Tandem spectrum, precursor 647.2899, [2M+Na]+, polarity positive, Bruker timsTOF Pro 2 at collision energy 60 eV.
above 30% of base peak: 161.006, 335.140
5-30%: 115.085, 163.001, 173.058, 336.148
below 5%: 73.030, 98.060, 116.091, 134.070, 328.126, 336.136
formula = C15H24N2O3S
smiles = CC(C)CC(NC(=O)N1CCOC(CO)C1)c1cccs1
name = 2-(hydroxymethyl)-N-[3-methyl-1-(thiophen-2-yl)butyl]morpholine-4-carboxamide
